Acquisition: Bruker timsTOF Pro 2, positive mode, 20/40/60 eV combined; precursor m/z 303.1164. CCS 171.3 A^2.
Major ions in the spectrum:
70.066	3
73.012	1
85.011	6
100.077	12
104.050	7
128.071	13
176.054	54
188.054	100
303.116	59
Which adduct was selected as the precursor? [M+H]+. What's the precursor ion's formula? C16H19N2O2S+. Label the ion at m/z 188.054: C11H10NS+. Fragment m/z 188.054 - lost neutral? C5H9NO2. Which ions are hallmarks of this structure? 70.066 = pyrrolinium (proline/pyrrolidine immonium). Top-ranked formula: C16H18N2O2S. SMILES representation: Cc1nc(-c2ccccc2)sc1CN1CCCC1C(=O)O.
